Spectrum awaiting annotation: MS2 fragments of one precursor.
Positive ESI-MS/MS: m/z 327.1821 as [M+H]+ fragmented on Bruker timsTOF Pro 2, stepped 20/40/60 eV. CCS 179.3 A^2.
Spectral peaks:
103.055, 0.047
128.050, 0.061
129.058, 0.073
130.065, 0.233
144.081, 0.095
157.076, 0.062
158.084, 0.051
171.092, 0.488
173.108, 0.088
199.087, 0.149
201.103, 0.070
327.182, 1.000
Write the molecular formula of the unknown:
C18H22N4O2
Deduced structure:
c1(C(=O)N2CC(C)C(C(N)=O)C2)cc(N(C)C)nc2ccccc12
